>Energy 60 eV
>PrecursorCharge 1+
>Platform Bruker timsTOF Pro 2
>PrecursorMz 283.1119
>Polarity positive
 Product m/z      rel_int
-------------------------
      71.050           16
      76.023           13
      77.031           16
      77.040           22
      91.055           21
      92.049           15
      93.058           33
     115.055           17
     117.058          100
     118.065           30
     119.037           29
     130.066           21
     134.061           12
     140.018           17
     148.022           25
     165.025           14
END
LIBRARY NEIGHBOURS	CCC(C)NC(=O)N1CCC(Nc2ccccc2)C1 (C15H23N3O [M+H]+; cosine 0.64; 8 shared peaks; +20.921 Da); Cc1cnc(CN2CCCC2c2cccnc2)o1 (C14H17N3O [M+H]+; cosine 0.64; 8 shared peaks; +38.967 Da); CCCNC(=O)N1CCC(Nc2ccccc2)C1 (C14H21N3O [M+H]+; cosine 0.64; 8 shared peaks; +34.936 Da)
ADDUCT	[M+H]+
CANDIDATE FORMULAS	C13H15F5O (+1.1 ppm), C13H18N2O3S (+2.9 ppm), C12H20ClFO4 (+4.3 ppm), C12H21Cl2FN2 (-6.9 ppm), C13H21ClF2S (+9.1 ppm); 31 CHNOPSFCl formulas within 10 ppm
FORMULA	C13H18N2O3S
FRAGMENTS	148.022 C8H6NS+; 119.037 C7H5NO+; 118.065 C8H8N+; 117.058 C8H7N+; 93.058 C6H7N+
DIAGNOSTIC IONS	77.040 = phenyl
SMILES	CN=S(C)(=O)c1cccc(NC(=O)C2CCCO2)c1
